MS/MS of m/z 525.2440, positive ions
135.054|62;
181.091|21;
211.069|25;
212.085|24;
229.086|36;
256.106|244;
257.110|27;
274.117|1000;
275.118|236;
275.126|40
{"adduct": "[2M+Na]+", "neutral_mass": "251.1270", "formula": "C12H17N3O3", "precursor_ion": "C24H34N6NaO6+", "fragments": "274.117 C12H17N3NaO3+, 256.106 C12H15N3NaO2+, 135.054 C5H8N2NaO+", "smiles": "COCC1(C(N)=O)CCCN1C(=O)c1cc[nH]c1", "instrument": "Bruker timsTOF Pro 2", "collision_energy": "60 eV", "ccs": "221.7"}
